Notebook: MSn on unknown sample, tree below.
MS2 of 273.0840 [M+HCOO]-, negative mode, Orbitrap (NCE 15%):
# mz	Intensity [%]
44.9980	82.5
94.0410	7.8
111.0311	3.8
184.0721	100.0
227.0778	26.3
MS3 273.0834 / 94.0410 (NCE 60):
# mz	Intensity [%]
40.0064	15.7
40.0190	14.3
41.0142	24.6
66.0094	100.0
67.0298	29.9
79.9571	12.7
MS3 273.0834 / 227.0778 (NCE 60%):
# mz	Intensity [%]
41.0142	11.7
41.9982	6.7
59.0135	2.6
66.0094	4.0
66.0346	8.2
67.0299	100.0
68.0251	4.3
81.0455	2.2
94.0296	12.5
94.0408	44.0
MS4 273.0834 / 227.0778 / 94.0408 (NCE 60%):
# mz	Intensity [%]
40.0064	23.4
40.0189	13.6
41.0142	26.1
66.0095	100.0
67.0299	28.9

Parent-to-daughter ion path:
C9H13N4O6-, minus C5H9NO6 gives C4H4N3-
C9H13N4O6-, minus CH2O2 gives C8H11N4O4-, minus C4H7NO4 gives C4H4N3-
Q: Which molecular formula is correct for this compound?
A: C8H12N4O4
Q: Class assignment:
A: Organoheterocyclic compounds > Triazines > Triazinones
Q: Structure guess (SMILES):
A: Nc1ncn(C2CC(O)C(CO)O2)c(=O)n1
Q: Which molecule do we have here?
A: Decitabine
